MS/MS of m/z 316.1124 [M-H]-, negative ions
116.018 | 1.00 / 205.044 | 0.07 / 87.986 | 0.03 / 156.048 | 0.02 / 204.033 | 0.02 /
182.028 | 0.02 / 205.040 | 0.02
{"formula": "C16H19N3O2S", "smiles": "C=CCNC(=O)C(C)SCc1nc(-c2ccccc2C)no1", "instrument": "Bruker timsTOF Pro 2", "collision_energy": "stepped 20/40/60 eV", "ccs": "172.3"}
